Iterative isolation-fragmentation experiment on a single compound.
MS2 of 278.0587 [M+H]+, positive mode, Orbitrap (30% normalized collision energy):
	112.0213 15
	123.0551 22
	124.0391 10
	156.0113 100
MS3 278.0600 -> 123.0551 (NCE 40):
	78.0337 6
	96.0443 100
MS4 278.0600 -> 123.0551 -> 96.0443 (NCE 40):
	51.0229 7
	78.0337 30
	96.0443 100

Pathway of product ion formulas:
C12H12N3O3S+ -(C6H5NO2S)-> C6H7N2O+ -(CHN)-> C5H6NO+
formula	C12H11N3O3S
smiles	O=C(O)c1csc(CCNC(=O)c2ccccn2)n1
